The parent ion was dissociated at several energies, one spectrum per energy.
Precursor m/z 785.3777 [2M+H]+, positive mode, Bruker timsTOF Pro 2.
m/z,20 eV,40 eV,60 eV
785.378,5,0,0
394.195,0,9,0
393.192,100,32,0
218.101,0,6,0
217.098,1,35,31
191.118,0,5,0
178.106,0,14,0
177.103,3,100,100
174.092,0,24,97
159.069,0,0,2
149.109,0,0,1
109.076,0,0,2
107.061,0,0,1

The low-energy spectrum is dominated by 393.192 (C22H25N4O3+), the high-energy spectrum by 177.103 (C10H13N2O+).
fragments: 393.192 C22H25N4O3+; 217.098 C12H13N2O2+; 177.103 C10H13N2O+; 174.092 C11H12NO+
formula: C22H24N4O3
smiles: COc1ccc2[nH]cc(CCNC(=O)Nc3ccc(NC(=O)C4CC4)cc3)c2c1
name: N-[4-({[2-(5-methoxy-1H-indol-3-yl)ethyl]carbamoyl}amino)phenyl]cyclopropanecarboxamide
